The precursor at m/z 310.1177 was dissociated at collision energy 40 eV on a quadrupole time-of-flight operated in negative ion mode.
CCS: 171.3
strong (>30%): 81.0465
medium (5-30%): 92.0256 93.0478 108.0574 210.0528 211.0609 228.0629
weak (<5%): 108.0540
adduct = [M-H]-
neutral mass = 311.1245
candidate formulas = C15H16F3N3O (+1.4 ppm), C15H19F2N3S (-5.8 ppm), C8H13F4N9 (+6.3 ppm); 36 CHNOPSFCl formulas within 10 ppm
formula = C15H16F3N3O
smiles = OC1CC(c2cccc(C(F)(F)F)c2)N(Cc2cc[nH]n2)C1
name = 1-[(1H-pyrazol-3-yl)methyl]-5-[3-(trifluoromethyl)phenyl]pyrrolidin-3-ol
